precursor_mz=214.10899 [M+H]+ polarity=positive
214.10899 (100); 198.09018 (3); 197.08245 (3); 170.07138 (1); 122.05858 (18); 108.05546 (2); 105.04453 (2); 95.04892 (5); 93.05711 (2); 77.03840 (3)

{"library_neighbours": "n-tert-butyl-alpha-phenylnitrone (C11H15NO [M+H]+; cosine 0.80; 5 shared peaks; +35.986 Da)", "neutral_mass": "213.1014", "formula": "C11H11N5", "fragments": "197.08245 C11H9N4+; 122.05858 C5H6N4+", "groups": "benzene ring; pyridine", "smiles": "Nc1ccc(N=Nc2ccccc2)c(N)n1", "name": "phenazopyridine", "instrument": "Orbitrap ID-X", "collision_energy": "NCE 20"}
